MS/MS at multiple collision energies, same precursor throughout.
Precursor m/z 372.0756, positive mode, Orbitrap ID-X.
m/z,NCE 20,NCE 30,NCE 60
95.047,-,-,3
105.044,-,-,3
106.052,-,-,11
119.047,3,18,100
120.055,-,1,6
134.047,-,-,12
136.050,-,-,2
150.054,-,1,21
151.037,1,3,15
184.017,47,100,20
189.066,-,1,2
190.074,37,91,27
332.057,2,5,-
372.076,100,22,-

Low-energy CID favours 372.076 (C16H14N5O4S+), whereas high-energy CID favours 119.047 (C6H5N3+).
What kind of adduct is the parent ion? [M+H]+. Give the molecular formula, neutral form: C16H13N5O4S. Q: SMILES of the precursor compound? N#CCN(c1ccc2c(c1)OCCO2)S(=O)(=O)c1ccc2nncn2c1. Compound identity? N-(CYANOMETHYL)-N-(2,3-DIHYDRO-1,4-BENZODIOXIN-6-YL)-[1,2,4]TRIAZOLO[4,3-A]PYRIDINE-6-SULFONAMIDE.
